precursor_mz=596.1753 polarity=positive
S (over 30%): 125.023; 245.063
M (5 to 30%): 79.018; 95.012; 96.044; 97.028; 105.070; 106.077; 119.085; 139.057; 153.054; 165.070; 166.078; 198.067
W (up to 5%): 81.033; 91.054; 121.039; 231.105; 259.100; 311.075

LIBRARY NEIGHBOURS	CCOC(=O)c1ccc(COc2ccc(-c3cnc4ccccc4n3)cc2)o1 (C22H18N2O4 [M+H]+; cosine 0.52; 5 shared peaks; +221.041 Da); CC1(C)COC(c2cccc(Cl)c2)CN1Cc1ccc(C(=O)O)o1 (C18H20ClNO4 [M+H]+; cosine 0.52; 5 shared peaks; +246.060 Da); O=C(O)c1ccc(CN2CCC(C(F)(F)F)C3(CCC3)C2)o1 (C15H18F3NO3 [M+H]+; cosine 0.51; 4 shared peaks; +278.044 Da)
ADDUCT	[M+H]+
NEUTRAL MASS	595.1698
CANDIDATE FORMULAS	C25H38ClNO9S2 (+0.6 ppm), C31H33NO7S2 (-3.1 ppm), C31H27ClN7O2P (+4.7 ppm); 371 CHNOPSFCl formulas within 5 ppm
FORMULA	C31H33NO7S2
RDBE	16
CLASS	Benzenoids > Benzene and substituted derivatives > Biphenyls and derivatives
SMILES	CCOC(=O)c1ccc(CN(Cc2ccc(-c3cccc(S(C)(=O)=O)c3)cc2)S(=O)(=O)c2c(C)cc(C)cc2C)o1
INSTRUMENT	Orbitrap ID-X
COLLISION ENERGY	60% (normalized)
